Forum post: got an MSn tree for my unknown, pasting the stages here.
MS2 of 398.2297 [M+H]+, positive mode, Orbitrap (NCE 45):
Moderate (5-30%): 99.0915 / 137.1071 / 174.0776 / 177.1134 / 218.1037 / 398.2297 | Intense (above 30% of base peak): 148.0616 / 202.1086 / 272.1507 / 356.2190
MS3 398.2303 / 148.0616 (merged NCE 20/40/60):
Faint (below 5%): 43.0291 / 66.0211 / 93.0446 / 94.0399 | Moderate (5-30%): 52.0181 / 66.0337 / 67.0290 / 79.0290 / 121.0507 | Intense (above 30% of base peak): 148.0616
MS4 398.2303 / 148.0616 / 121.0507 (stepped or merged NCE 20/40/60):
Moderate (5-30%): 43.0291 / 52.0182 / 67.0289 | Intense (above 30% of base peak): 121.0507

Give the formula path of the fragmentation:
C20H28N7O2+, minus C14H22N2O2 gives C6H6N5+, minus CHN gives C5H5N4+
- Identify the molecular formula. C20H27N7O2
- Elucidated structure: CC(=O)N1CCN(CC#CCOC2CCN(c3ccc4nncn4n3)CC2)CC1
